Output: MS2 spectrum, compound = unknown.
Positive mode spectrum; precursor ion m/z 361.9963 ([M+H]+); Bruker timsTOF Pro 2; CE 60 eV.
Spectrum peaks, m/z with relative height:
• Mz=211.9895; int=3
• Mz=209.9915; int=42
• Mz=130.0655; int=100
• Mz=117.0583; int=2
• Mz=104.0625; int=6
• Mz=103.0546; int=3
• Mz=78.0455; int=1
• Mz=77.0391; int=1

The [M+H]+ assignment implies a neutral mass of 361.9963 - 1.0073 = 360.9890 Da.
Allowing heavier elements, C15H12BrN3OS fits at +1.6 ppm (RDBE 11).
Taking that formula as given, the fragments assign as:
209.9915 C9H9BrN+, loss of C6H4N2OS
130.0655 C9H8N+, loss of C6H5BrN2OS
104.0625 C8H8+, loss of C7H5BrN3OS
103.0546 C8H7+, loss of C7H6BrN3OS
Substructure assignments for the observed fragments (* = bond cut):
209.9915 *CN1CCc2ccc(Br)cc21
130.0655 *CN1CCc2ccc(*)cc21
The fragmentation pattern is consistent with Brc1ccc2c(c1)N(Cc1nnc(-c3cccs3)o1)CC2, formula C15H12BrN3OS.
